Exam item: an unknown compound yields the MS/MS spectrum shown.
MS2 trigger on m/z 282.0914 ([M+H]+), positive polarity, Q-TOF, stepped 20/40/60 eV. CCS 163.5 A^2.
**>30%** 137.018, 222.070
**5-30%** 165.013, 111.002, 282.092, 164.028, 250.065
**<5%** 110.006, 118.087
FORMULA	C12H15N3O3S
SMILES	COC(=O)C(C)(C)NC(=O)Cc1cn2ccsc2n1
NAME	methyl 2-(2-{imidazo[2,1-b][1,3]thiazol-6-yl}acetamido)-2-methylpropanoate
